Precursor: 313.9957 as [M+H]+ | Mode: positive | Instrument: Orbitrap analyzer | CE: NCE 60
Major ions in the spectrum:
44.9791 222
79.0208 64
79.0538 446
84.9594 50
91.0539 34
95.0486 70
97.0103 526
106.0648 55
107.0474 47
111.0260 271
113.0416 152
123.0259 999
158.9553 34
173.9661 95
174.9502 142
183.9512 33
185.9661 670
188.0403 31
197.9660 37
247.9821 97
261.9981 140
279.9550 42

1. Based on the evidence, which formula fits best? C11H12BrN3OS
2. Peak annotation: 279.9550 C10H7BrN3S+; 185.9661 C5H5BrN3+; 173.9661 C4H5BrN3+; 123.0259 C7H7S+; 113.0416 C6H9S+; 111.0260 C6H7S+; 107.0474 C5H5N3+; 97.0103 C5H5S+
3. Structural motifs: alcohol, thiophene, pyrimidine, aryl bromide
4. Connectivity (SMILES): Cc1ccsc1C(O)CNc1ncc(Br)cn1
